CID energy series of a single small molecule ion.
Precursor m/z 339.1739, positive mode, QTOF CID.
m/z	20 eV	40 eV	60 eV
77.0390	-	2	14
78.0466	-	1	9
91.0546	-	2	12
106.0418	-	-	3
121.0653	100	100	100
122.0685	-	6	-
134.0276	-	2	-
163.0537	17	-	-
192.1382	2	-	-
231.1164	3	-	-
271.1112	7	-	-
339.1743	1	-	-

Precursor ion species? [M+H]+. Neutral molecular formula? C17H26N2O3S. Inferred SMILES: COc1ccc(CN(C(C)C2CC2)S(=O)(=O)N2CCCC2)cc1.
